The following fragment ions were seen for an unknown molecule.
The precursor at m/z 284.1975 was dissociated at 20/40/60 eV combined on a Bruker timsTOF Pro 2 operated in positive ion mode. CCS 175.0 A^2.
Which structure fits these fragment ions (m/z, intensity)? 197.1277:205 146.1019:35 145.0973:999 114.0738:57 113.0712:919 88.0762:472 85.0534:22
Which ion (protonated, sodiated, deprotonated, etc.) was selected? [M+H]+
Anyone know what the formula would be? C14H25N3O3
Top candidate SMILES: COCCN1CN(C(=O)NC2CCCC(C)C2)CC1=O
Annotated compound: 3-(2-methoxyethyl)-N-(3-methylcyclohexyl)-4-oxoimidazolidine-1-carboxamide
